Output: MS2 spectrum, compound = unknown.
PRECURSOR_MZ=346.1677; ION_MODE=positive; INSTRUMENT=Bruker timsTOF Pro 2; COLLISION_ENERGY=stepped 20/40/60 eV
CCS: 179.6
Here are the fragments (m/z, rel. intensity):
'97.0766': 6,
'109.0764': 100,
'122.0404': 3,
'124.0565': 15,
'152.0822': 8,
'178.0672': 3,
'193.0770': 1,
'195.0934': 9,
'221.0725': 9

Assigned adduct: [M+H]+. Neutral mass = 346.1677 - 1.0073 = 345.1604 Da.
There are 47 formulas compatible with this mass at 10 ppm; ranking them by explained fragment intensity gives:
C17H20FN5O2 +0.9 ppm, 100%
C12H21ClFN9 +3.4 ppm, 100%
C15H25FN3O3P -3.9 ppm, 100%
C12H23N7O3S +6.1 ppm, 100%
C14H21F2N5O3 -2.4 ppm, 94%
The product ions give C17H20FN5O2 and C12H21ClFN9 the same support; formula: C17H20FN5O2 (+0.9 ppm, RDBE 10).
Reading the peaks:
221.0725 C11H10FN2O2+, loss of C6H11N3
195.0934 C10H12FN2O+, loss of C7H9N3O
152.0822 C7H10N3O+, loss of C10H11FN2O
124.0565 C7H7FN+, loss of C10H14N4O2
109.0764 C6H9N2+, loss of C11H12FN3O2
Here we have 3-[(1,5-dimethyl-1H-pyrazol-4-yl)methyl]-1-[1-(2-fluorophenyl)-2-oxopyrrolidin-3-yl]urea, C17H20FN5O2, whose SMILES is Cc1c(CNC(=O)NC2CCN(c3ccccc3F)C2=O)cnn1C.
